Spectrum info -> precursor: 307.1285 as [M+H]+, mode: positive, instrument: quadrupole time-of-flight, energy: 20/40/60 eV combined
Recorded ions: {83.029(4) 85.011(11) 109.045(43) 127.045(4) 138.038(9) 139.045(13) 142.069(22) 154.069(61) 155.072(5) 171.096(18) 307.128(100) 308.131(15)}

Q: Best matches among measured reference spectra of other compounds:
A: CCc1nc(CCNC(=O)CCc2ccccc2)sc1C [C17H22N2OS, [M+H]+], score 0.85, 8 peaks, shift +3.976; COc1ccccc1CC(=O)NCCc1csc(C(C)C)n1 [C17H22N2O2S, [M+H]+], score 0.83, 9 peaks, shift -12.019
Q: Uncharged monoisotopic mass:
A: 306.1202
Q: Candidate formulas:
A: C21H16F2 (-2.6 ppm), C16H19FN2OS (+3.3 ppm), C15H21ClF2O2 (+4.6 ppm), C16H14N6O (-5.5 ppm), C11H22N4O2S2 (+9.2 ppm); 41 CHNOPSFCl formulas within 10 ppm
Q: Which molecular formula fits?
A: C16H19FN2OS
Q: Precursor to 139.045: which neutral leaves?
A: C9H11FNO
Q: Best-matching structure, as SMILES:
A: CC(C)c1nc(CCNC(=O)Cc2ccc(F)cc2)cs1
